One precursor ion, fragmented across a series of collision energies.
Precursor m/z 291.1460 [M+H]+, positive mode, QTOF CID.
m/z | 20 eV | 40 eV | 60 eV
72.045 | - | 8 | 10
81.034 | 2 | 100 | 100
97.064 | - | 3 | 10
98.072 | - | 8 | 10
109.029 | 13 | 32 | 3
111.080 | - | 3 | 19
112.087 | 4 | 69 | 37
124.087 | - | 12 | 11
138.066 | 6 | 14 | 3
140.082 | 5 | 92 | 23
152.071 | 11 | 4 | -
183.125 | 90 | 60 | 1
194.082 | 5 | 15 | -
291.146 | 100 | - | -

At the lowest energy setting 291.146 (C14H19N4O3+) is the base peak; at the highest, 81.034 (C5H5O+) is.
{"fragments": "194.082 C10H12NO3+, 183.125 C8H15N4O+, 152.071 C8H10NO2+, 140.082 C6H10N3O+, 138.066 C6H8N3O+, 124.087 C6H10N3+, 112.087 C5H10N3+, 109.029 C6H5O2+", "formula": "C14H18N4O3", "smiles": "CCc1n[nH]c(C2CN(C(=O)Cc3ccoc3)CCO2)n1"}
